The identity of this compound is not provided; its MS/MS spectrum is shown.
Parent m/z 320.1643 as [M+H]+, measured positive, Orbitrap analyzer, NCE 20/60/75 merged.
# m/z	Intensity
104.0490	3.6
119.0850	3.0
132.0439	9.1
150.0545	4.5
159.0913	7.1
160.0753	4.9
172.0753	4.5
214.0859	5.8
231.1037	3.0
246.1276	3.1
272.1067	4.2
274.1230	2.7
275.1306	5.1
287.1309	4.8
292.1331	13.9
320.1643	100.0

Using [M+H]+, the arithmetic 320.1643 - 1.0073 gives 319.1570 Da for M.
Considering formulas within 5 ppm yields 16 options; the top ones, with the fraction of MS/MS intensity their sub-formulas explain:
C21H21NO2 -0.6 ppm, 86%
C12H23FN5O2P -1.0 ppm, 64%
C16H22ClN5 +2.0 ppm, 75%
C14H18FN7O +4.2 ppm, 63%
C18H22FNO3 -4.2 ppm, 78%
Top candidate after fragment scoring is C21H21NO2 at -0.6 ppm with RDBE 12.
Candidate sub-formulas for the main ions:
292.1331 C19H18NO2+, loss of ethylene (C2H4)
287.1309 C20H17NO+, loss of CH5O
275.1306 C19H17NO+, loss of C2H5O
272.1067 C19H14NO+, loss of C2H8O
246.1276 C18H16N+, loss of C3H6O2
172.0753 C11H10NO+, loss of C10H12O
160.0753 C10H10NO+, loss of C11H12O
132.0439 C8H6NO+, loss of C13H16O
This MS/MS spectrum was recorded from Cc1cc(C)c(-c2c(O)c3cccc4c3n(c2=O)CCC4)c(C)c1, which has the formula C21H21NO2.
